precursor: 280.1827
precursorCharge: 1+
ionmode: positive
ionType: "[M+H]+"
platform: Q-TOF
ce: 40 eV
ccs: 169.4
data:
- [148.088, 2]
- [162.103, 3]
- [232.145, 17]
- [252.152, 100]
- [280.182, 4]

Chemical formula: C15H22FN3O
Notes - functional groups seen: morpholine; pyrimidine
Structure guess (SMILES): Cc1cc(N2CCOC(CCF)C2)nc(C2CCC2)n1
Can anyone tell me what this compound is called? 4-(2-cyclobutyl-6-methylpyrimidin-4-yl)-2-(2-fluoroethyl)morpholine
